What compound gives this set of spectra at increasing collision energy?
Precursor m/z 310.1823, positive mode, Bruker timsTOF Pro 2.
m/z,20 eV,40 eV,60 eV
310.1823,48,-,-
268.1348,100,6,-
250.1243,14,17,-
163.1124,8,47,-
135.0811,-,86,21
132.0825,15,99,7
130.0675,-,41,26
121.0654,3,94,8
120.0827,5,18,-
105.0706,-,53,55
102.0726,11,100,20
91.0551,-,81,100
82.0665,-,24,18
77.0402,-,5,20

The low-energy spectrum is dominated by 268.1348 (C14H19FNO3+), the high-energy spectrum by 91.0551 (C4H8FO+).
In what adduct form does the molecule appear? [M+H]+
What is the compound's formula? C17H24FNO3
Compound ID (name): 1-[(2S,4S)-4-fluoro-2-(hydroxymethyl)pyrrolidin-1-yl]-2-[5-methyl-2-(propan-2-yl)phenoxy]ethan-1-one
Please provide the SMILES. Cc1ccc(C(C)C)c(OCC(=O)N2CC(F)CC2CO)c1
